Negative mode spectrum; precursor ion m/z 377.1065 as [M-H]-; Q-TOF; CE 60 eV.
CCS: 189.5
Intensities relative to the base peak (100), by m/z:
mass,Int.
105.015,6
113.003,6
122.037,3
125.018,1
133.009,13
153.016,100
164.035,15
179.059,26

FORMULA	C17H16F2N4O4
SMILES	Cn1c(=O)c2c(ncn2CCOC(=O)Cc2cccc(F)c2F)n(C)c1=O
